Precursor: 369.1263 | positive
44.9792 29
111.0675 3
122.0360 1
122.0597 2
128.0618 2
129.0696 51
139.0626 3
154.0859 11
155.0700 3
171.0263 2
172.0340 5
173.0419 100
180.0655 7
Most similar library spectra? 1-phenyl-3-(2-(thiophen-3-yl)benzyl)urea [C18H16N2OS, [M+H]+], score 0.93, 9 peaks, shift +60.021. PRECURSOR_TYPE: [M+H]+. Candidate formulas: C20H20N2O3S (-1.2 ppm), C14H19F3N2O6 (-1.4 ppm), C20H17F5O (-2.5 ppm), C10H16ClF3N10 (-2.7 ppm), C10H21ClF4N6S (+4.7 ppm); 57 CHNOPSFCl formulas within 5 ppm. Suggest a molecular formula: C20H20N2O3S. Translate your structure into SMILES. c1(NC(=O)NCc2ccccc2-c2ccsc2)cc(OC)cc(OC)c1. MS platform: Orbitrap ID-X. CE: 60% (normalized).
